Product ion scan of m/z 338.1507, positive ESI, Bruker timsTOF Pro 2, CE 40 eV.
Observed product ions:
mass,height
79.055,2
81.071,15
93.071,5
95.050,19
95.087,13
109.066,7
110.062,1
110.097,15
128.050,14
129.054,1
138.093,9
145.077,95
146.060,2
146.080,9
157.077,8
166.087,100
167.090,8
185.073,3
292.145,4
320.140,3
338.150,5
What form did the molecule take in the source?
[M+H]+
What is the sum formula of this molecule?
C19H19N3O3
Structure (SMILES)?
O=C(CN1C(=O)C2CCCCC2C1=O)Nc1ccc2ccccc2n1
Structure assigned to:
2-(1,3-dioxo-octahydro-1H-isoindol-2-yl)-N-(quinolin-2-yl)acetamide
